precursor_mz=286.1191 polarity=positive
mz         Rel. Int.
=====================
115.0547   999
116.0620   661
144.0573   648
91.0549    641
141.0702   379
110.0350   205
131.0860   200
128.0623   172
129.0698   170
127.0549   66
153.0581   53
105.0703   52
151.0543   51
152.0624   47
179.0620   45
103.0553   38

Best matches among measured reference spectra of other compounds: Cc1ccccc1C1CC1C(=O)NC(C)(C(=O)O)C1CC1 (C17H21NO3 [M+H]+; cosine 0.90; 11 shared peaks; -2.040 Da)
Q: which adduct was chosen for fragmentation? [M+H]+
Formulas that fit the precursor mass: C8H21ClN5O2P (-1.1 ppm), C15H15N3O3 (+1.7 ppm), C12H16FN3O4 (-2.3 ppm); 28 CHNOPSFCl formulas within 10 ppm
What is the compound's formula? C15H15N3O3
Fragmentation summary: 141.0702 C11H9+; 116.0620 C9H8+; 115.0547 C9H7+; 110.0350 C4H4N3O+; 91.0549 C7H7+
Signature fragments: 91.0549 = benzyl/tropylium
Q: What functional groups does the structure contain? carboxylic acid; amide; benzene ring; pyrazole
Translate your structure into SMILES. Cc1cccc(C2CC2C(=O)Nc2cc(C(=O)O)[nH]n2)c1
Which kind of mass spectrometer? Bruker timsTOF Pro 2
Which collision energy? 60 eV
CCS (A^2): 175.8
